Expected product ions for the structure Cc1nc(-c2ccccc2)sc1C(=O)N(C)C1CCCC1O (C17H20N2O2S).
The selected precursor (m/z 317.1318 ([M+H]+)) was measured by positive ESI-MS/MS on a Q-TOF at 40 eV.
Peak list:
major: 121.0111 174.0381 [C10H8NS+] 176.0537 [C10H10NS+] 202.0329 [C11H8NOS+] 233.0750 [C12H13N2OS+] 317.1329 [C17H21N2O2S+] | moderate: 96.0811 [C6H10N+] 104.0501 [C7H6N+] 114.0918 [C6H12NO+] | minor: 70.9951 85.0653 [C5H9O+] 98.0969 [C6H12N+]
Ion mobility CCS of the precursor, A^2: 177.3
